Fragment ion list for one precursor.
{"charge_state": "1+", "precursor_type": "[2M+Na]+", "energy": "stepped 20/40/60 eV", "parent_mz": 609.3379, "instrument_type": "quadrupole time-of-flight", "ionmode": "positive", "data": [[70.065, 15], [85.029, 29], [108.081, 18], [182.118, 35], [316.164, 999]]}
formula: C15H23N3O3
smiles: CCOC1CC1C(=O)N1CCCC1c1noc(C(C)C)n1
